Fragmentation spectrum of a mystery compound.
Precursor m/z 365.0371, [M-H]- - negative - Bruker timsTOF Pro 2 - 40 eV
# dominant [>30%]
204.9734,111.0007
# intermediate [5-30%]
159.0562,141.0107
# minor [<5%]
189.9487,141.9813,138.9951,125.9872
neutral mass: 366.0441
fragments: 204.9734 C7H6ClO3S-, 189.9487 C6H3ClO3S-, 159.0562 C9H7N2O-, 141.0107 C7H6ClO-, 111.0007 C6H4Cl-
formula: C16H15ClN2O4S
name: 4-(3-chloro-4-methoxybenzenesulfonyl)-3-methyl-1,2,3,4-tetrahydroquinoxalin-2-one
smiles: CC1C(=O)Nc2ccccc2N1S(=O)(=O)c1ccc(OC)c(Cl)c1
